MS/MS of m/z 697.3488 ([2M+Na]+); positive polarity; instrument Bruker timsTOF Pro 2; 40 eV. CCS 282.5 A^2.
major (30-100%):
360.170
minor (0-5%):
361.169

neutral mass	337.1790
formula	C20H23N3O2
